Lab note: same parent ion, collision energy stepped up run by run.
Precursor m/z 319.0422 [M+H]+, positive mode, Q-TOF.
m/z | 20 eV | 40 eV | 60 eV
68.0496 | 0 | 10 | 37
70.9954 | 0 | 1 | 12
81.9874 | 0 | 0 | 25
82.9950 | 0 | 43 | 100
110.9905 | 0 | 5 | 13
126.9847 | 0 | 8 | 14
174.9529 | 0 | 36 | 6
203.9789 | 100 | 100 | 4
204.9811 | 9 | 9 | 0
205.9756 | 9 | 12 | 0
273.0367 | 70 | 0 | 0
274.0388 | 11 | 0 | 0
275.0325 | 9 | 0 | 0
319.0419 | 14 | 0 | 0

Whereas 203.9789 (C6H6NO3S2+) is the most intense fragment under gentle conditions, 82.9950 (C4H3S+) prevails under harsh ones.
Question: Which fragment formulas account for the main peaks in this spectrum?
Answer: 273.0367 C10H13N2O3S2+, 203.9789 C6H6NO3S2+, 174.9529 C5H3O3S2+, 110.9905 C5H3OS+, 82.9950 C4H3S+, 81.9874 C4H2S+, 68.0496 C4H6N+
Question: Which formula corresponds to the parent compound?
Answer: C11H14N2O5S2
Question: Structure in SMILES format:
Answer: C(=O)(c1cc(S(=O)(=O)NC)cs1)N1CCCC1C(=O)O
